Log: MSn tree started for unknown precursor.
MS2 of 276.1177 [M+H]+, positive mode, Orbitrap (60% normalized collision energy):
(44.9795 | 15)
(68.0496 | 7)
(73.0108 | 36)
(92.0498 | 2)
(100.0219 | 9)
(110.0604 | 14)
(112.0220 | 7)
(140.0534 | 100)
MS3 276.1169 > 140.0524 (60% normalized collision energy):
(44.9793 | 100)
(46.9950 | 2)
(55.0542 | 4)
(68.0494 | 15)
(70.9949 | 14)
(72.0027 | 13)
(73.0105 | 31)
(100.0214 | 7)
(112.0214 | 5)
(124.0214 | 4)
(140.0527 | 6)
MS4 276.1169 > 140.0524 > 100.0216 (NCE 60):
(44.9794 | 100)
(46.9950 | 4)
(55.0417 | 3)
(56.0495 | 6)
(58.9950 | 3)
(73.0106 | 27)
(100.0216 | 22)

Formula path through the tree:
C14H18N3OS+ -(C7H8N2O)-> C7H10NS+ -(C3H4)-> C4H6NS+
Q: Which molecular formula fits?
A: C14H17N3OS
Q: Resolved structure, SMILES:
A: C(C)(C)(NC(=O)c1cccc(C)n1)c1nc(C)cs1
